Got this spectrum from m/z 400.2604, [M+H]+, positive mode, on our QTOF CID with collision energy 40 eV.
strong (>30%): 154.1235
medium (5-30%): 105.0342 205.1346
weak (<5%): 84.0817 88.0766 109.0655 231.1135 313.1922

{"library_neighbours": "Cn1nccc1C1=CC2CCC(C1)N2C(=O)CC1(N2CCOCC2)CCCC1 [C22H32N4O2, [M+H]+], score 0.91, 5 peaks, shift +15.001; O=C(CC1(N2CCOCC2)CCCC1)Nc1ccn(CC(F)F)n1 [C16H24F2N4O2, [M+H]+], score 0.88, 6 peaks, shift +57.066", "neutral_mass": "399.2522", "formula": "C23H33N3O3", "precursor_ion": "C23H34N3O3+", "fragments": "313.1922 C19H25N2O2+, 231.1135 C13H15N2O2+, 205.1346 C12H17N2O+, 154.1235 C9H16NO+, 105.0342 C7H5O+", "smiles": "O=C(NC1CCN(C(=O)CC2(N3CCOCC3)CCCC2)CC1)c1ccccc1"}
